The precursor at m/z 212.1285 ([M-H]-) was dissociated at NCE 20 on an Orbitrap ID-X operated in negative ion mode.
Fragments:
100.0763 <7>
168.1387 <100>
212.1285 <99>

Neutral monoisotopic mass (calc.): 213.1365. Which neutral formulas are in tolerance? C11H19NO3 (-3.4 ppm). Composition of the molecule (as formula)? C11H19NO3. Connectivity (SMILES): CC(C)(C)C(=O)N1CCCC(C(=O)O)C1.
